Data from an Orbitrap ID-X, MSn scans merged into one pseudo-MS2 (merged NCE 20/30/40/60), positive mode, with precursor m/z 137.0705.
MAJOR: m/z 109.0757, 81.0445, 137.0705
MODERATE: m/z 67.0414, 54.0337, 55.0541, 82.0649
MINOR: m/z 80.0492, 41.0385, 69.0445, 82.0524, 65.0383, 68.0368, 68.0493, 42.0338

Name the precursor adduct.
[M+H-H2O]+
What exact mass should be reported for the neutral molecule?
154.0742
Determine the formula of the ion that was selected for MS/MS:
C7H9N2O+
NEUTRAL_LOSSES:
CO (carbon monoxide) to 109.0757
What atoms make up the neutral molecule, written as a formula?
C7H10N2O2
Number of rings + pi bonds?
4
Report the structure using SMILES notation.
CC(Cc1cnc[nH]1)C(=O)O
